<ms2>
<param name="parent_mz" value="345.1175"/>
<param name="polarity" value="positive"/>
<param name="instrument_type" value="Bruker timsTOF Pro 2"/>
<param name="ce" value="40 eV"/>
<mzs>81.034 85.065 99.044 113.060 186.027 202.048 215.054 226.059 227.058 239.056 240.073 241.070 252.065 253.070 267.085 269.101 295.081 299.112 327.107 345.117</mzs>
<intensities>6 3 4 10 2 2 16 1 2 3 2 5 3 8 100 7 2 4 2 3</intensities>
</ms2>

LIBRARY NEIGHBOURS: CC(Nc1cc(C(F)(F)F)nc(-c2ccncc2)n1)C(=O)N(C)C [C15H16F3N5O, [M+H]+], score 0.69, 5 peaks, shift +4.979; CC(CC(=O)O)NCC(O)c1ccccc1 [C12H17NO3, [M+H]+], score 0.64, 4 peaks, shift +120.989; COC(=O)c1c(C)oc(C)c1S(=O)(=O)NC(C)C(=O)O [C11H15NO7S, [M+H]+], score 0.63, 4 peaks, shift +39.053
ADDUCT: [M+H]+
NEUTRAL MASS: 344.1096
FORMULA: C14H15F3N4O3
FRAGMENTS: 269.101 C12H12F3N4+, 267.085 C12H10F3N4+, 253.070 C11H8F3N4+, 215.054 C8H6F3N4+, 113.060 C6H9O2+
SMILES: COCC1(C(=O)O)CCN(c2nccn3nc(C(F)(F)F)cc23)C1
